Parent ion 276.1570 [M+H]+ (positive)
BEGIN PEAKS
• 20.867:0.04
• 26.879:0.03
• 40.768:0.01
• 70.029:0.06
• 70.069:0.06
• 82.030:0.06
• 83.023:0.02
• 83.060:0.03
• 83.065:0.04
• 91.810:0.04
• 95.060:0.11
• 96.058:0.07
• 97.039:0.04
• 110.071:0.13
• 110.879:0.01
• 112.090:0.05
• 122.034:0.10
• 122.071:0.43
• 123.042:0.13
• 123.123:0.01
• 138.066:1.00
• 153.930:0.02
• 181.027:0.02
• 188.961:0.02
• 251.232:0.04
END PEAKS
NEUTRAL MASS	275.1495
FORMULA	C12H17N7O
FRAGMENTS	138.066 C6H8N3O+; 122.071 C6H8N3+; 122.034 C5H4N3O+; 110.071 C5H8N3+; 96.058 C4H6N3+; 95.060 C5H7N2+; 82.030 C4H4NO+; 70.029 C3H4NO+
RDBE	8
GROUPS	urea, pyrazole
SMILES	Cc1cc(NC(=O)NC2CCCn3ncnc32)n(C)n1
NAME	3-(1,3-dimethyl-1H-pyrazol-5-yl)-1-{5H,6H,7H,8H-[1,2,4]triazolo[1,5-a]pyridin-8-yl}urea
INSTRUMENT	Bruker timsTOF Pro 2
COLLISION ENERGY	60 eV
CCS	231.4
